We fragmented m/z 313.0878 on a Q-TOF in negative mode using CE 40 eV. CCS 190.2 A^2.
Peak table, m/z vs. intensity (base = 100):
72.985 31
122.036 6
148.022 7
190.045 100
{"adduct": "[M-H]-", "formula": "C14H14N6OS", "smiles": "c1cccc(Cc2nnc(NC(=O)NCc3cc[nH]n3)s2)c1"}
